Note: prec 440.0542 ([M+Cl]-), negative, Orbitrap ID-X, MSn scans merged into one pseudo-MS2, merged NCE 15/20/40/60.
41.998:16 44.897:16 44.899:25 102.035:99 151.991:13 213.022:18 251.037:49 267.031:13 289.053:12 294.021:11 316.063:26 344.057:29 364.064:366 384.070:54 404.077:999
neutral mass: 405.0856
formula: C20H15ClF3N3O
smiles: c1cc(C2(C3CC3)c3cc(Cl)ccc3NC(=O)N2CC(F)(F)F)ccc1C#N
